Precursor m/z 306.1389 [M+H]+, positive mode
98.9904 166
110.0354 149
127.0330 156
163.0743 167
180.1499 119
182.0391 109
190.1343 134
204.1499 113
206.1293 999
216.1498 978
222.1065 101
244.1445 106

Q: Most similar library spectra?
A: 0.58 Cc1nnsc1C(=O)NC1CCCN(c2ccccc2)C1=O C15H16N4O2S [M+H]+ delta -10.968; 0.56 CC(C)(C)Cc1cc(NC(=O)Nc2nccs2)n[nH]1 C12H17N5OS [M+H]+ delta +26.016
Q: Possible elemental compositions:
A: C14H19N5OS (+1.9 ppm), C9H14F3N9 (-2.6 ppm), C12H21FN3O3P (+3.8 ppm), C10H19N5O6 (-6.3 ppm); 28 CHNOPSFCl formulas within 10 ppm
Q: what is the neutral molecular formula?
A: C14H19N5OS
Q: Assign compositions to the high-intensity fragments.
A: 206.1293 C11H16N3O+; 190.1343 C11H16N3+; 180.1499 C10H18N3+; 163.0743 C8H9N3O+; 110.0354 C4H4N3O+
Q: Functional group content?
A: amide; pyrazole
Q: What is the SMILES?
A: Cc1nnsc1C(=O)Nc1cc(CC2CCCCC2)n[nH]1
Q: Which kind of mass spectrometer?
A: Bruker timsTOF Pro 2
Q: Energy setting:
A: 40 eV
Q: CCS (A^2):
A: 182.2
